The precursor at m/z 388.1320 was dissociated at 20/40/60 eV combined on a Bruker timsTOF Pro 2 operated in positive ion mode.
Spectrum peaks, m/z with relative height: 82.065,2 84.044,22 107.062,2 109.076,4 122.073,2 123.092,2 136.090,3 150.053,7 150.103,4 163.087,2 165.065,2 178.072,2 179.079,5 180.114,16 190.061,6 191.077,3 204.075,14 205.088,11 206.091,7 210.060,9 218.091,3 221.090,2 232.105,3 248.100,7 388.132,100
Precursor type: [M+H]+. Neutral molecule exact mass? 387.1240. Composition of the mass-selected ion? C14H22F4N3O3S+. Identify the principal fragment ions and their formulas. 248.100 C10H13F3N3O+; 210.060 C7H13FNO3S+; 180.114 C9H14N3O+; 179.079 C7H10F3N2+; 84.044 C4H6NO+. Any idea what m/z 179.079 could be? C7H10F3N2+. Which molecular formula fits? C14H21F4N3O3S. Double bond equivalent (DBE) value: 4. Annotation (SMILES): Cc1nn(CC(F)(F)F)c(C)c1C1COCCN1S(=O)(=O)CCCF.
